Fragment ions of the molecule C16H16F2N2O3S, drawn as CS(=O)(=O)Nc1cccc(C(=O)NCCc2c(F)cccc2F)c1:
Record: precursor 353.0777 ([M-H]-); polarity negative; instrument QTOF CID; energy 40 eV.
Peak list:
strong (>30%): 134.042 225.034 [C9H9N2O3S-] 253.079 255.095 353.078 [C16H15F2N2O3S-]
medium (5-30%): 76.971 [CHO2S-] 127.037 [C7H5F2-] 135.056 [C7H7N2O-] 213.034 226.066 273.083 [C15H11F2N2O-] 274.093
